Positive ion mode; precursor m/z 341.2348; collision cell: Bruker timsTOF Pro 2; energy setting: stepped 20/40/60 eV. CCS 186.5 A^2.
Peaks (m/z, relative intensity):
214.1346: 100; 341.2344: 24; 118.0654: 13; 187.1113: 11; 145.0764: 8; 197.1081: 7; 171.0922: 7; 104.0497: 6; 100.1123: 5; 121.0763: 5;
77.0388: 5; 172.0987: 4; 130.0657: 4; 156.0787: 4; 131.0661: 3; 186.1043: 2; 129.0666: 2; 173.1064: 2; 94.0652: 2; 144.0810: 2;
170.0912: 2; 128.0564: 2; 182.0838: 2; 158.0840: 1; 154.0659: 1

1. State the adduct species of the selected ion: [M+H]+
2. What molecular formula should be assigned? C20H28N4O
3. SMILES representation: C1CCCN(C(=O)C(C)Nc2c(C)nn(-c3ccccc3)c2C)CC1
